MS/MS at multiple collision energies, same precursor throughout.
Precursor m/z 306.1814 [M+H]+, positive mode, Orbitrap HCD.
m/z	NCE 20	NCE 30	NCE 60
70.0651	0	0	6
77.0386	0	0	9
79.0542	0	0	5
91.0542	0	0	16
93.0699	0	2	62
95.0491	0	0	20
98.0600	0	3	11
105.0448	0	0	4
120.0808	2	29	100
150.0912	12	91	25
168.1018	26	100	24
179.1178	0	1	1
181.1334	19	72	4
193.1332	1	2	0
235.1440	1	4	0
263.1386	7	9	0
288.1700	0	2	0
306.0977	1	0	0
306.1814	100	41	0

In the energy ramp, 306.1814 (C16H24N3O3+) starts as the base peak and 120.0808 (C8H10N+) ends as it.
FRAGMENTS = 181.1334 C10H17N2O+; 150.0912 C9H12NO+; 120.0808 C8H10N+; 98.0600 C5H8NO+; 95.0491 C6H7O+; 91.0542 C7H7+
FORMULA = C16H23N3O3
SMILES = COc1c(C)cnc(CN(C)C(=O)C2CC(=O)N(C)C2)c1C
